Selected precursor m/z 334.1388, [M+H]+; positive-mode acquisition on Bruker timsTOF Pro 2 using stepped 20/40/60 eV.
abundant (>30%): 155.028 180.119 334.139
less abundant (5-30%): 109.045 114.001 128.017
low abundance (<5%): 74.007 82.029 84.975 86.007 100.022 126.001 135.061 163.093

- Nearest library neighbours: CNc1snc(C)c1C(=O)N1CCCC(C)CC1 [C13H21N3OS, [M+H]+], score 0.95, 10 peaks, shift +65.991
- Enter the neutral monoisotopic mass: 333.1311
- Formula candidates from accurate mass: C12H23F3NO4P (-0.5 ppm), C17H20FN3OS (+1.2 ppm), C12H20F5N3S (+5.1 ppm), C11H22F3N3O3S (-5.6 ppm), C12H26F2NO3PS (-7.2 ppm); 53 CHNOPSFCl formulas within 10 ppm
- Which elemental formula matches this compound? C17H20FN3OS
- Main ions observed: 180.119 C11H15FN+; 155.028 C6H7N2OS+; 128.017 C5H6NOS+; 109.045 C7H6F+; 82.029 C4H4NO+
- Does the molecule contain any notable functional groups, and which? amide; benzene ring; pyrrolidine; aryl fluoride
- What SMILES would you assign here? CNc1snc(C)c1C(=O)N1CCC(Cc2ccc(F)cc2)C1
